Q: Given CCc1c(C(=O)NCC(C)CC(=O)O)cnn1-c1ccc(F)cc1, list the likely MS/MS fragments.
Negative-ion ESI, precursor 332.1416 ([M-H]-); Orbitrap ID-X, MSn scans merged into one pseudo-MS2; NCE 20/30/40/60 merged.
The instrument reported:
41.9984; 10 | 50.0035; 7 | 64.0192; 3 | 65.0144; 4 | 78.0348; 6 | 90.0349; 11 | 110.0411; 100 | 189.0832; 23 | 288.1517; 9 | 332.1419; 6
